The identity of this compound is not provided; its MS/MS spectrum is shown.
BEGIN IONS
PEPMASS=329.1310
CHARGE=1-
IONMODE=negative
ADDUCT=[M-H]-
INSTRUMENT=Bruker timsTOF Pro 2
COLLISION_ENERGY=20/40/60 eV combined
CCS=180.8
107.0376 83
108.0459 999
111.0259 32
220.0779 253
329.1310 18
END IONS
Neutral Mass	330.1380
Formula	C18H19FN2O3
Smiles	Cc1cnccc1OC1CCN(C(=O)c2c(O)cccc2F)CC1
